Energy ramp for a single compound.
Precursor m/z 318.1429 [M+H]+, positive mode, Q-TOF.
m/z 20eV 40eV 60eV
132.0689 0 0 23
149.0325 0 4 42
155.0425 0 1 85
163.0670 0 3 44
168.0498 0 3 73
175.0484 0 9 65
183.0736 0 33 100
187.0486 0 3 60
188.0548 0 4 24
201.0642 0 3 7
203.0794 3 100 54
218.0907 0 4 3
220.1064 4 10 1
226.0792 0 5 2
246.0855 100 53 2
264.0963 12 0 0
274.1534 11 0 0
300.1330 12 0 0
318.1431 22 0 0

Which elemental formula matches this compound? C14H18F3N3O2. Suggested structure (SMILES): O=C(OCC1CC1)N1CCC(c2ncc(C(F)(F)F)[nH]2)CC1. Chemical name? cyclopropylmethyl 4-[5-(trifluoromethyl)-1H-imidazol-2-yl]piperidine-1-carboxylate.
